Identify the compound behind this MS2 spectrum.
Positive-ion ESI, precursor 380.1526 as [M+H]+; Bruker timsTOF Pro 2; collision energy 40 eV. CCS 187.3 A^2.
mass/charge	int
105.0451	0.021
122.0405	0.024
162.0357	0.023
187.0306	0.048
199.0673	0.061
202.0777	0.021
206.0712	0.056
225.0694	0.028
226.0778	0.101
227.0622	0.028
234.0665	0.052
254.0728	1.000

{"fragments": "254.0728 C14H9FN3O+; 234.0665 C14H8N3O+; 226.0778 C13H9FN3+; 206.0712 C13H8N3+; 187.0306 C10H4FN2O+", "formula": "C20H18FN5O2", "rdbe": "14", "smiles": "Cc1cc(CN(C)C(=O)c2cnn(-c3ccccc3F)c2-n2cccc2)no1"}
